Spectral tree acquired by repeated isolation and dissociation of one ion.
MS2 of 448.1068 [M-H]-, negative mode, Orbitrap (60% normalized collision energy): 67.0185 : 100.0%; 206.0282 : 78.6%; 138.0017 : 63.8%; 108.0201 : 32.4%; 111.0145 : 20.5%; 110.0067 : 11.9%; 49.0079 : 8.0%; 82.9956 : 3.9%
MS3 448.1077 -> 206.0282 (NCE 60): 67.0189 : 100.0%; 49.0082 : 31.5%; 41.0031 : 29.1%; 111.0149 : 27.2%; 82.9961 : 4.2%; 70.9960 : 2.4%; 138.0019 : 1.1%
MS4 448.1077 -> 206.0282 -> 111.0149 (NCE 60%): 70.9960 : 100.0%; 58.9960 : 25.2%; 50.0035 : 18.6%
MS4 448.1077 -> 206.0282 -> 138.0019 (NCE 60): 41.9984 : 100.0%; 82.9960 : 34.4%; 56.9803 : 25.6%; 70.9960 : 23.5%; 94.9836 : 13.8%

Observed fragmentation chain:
C22H18N5O4S- -(C12H10N4O2)-> C10H8NO2S- -(C5H3O2)-> C5H5NS-
C22H18N5O4S- -(C12H10N4O2)-> C10H8NO2S- -(C4H4O)-> C6H4NOS-
Proposed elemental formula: C22H19N5O4S
SMILES: c1(C)cc(NC(=O)c2ccco2)sc1C(=O)NC(C(=O)Nc1cn[nH]c1)c1ccccc1
